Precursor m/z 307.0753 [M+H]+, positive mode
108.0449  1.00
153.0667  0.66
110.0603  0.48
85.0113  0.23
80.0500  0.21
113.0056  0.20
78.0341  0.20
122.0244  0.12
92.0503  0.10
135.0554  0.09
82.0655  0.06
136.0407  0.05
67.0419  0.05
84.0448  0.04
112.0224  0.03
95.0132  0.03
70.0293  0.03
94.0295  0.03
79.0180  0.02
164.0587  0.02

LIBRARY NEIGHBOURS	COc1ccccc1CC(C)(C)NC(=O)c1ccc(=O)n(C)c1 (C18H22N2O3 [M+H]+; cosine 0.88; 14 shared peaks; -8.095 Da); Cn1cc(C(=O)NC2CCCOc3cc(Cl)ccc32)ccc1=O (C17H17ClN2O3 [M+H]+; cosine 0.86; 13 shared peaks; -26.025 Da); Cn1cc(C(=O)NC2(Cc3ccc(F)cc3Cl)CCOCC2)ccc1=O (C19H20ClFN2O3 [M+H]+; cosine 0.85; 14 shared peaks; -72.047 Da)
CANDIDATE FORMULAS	C14H14N2O4S (+1.9 ppm), C11H12F6O3 (-3.4 ppm), C8H17Cl2FN4O3 (+6.0 ppm), C12H11FN6OS (-6.2 ppm), C11H18N2O4S2 (-9.1 ppm); 71 CHNOPSFCl formulas within 10 ppm
FORMULA	C14H14N2O4S
GROUPS	carboxylic acid, amide, pyridine, thiophene
SMILES	Cn1cc(C(=O)NC(CC(=O)O)c2cccs2)ccc1=O
INSTRUMENT	Bruker timsTOF Pro 2
COLLISION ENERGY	60 eV
CCS	175.0
